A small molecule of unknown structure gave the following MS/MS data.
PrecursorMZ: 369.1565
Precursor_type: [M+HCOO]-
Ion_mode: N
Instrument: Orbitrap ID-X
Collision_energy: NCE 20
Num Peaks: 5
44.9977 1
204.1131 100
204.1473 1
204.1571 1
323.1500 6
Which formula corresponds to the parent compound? C18H20N4O2
Resolved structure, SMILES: O=C(Nc1ccccc1)N1CCN(C(=O)Nc2ccccc2)CC1
Structure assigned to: 1,4-Piperazinedicarboxanilide
